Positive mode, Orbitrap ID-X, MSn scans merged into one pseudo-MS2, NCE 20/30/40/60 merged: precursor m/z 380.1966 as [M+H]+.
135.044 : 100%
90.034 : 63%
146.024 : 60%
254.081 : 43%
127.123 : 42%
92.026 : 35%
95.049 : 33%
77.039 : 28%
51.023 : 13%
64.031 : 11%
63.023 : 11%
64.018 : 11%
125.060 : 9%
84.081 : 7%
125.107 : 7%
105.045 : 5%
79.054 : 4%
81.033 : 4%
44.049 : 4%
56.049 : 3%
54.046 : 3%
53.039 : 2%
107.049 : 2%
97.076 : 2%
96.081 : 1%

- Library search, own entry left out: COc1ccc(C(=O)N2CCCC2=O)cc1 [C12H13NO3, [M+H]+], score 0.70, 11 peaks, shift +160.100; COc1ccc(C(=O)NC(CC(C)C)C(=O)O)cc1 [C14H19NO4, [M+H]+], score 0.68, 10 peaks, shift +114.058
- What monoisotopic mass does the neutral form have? 379.1896
- Proposed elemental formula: C22H25N3O3
- Main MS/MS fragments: 146.024 C8H4NO2+; 135.044 C8H7O2+; 90.034 C6H4N+
- Structure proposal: c1cc(OC)ccc1C(=O)Nc1ccccc1C(=O)N1CCN2CCCC2C1
